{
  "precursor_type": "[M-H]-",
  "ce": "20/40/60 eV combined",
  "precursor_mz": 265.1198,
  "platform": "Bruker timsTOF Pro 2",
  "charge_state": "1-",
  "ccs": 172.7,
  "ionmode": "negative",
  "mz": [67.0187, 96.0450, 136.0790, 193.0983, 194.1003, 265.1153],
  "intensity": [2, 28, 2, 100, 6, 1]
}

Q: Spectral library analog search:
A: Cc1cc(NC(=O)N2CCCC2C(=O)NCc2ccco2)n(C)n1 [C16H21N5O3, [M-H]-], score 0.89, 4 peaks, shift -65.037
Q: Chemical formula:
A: C13H18N2O4
Q: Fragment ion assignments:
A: 193.0983 C10H13N2O2-, 96.0450 C5H6NO-
Q: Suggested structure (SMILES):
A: Cc1noc(C)c1C(=O)N(CCC(=O)O)CC1CC1
Q: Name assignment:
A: 3-[N-(cyclopropylmethyl)-1-(3,5-dimethyl-1,2-oxazol-4-yl)formamido]propanoic acid
